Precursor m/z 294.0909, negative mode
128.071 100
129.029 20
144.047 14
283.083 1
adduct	[M-H]-
candidate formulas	C14H10FN7 (0.0 ppm), C12H19ClFNO4 (-1.7 ppm), C15H18ClNO3 (+2.2 ppm), C10H15F6NO2 (-8.5 ppm); 35 CHNOPSFCl formulas within 10 ppm
formula	C15H18ClNO3
precursor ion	C15H17ClNO3-
fragments	144.047 C9H6NO-; 128.071 C6H10NO2-
smiles	CC1(C(=O)O)CCN(C(=O)CCc2ccccc2Cl)C1
instrument	Bruker timsTOF Pro 2
collision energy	60 eV
ccs	168.5
